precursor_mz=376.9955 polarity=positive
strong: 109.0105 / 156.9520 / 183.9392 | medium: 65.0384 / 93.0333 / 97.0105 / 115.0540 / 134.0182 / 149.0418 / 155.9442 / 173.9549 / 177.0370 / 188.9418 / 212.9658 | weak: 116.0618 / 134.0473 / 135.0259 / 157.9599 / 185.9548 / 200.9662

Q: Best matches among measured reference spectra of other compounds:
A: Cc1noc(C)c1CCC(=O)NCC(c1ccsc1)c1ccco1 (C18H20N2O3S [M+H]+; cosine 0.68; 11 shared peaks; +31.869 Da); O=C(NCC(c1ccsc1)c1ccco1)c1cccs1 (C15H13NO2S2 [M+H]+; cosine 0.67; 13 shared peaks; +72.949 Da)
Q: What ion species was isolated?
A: [M+H]+
Q: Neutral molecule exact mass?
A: 375.9881
Q: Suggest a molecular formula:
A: C16H13BrN2O2S
Q: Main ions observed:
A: 212.9658 C7H6BrN2O+; 183.9392 C6H3BrNO+; 156.9520 C5H4BrN+; 155.9442 C5H3BrN+; 134.0182 C8H6S+; 109.0105 C6H5S+; 97.0105 C5H5S+; 93.0333 C6H5O+
Q: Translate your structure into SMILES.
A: O=C(NCC(c1ccsc1)c1ccco1)c1cncc(Br)c1
Q: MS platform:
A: Orbitrap ID-X
Q: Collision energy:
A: NCE 60%
